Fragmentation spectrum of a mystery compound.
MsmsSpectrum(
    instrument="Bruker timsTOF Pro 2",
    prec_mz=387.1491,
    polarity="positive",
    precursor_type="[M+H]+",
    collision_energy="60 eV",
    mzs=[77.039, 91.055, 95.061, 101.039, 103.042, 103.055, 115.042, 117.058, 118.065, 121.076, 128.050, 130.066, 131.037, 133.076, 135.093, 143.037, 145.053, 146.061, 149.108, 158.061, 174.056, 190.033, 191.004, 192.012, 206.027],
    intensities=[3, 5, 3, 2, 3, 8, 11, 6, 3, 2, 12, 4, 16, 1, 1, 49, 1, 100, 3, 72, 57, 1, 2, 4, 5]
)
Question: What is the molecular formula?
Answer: C19H22N4O3S
Question: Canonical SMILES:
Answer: COc1ccc(S(=O)(=O)N2CCCCC2c2ccnn2C)c2ncccc12
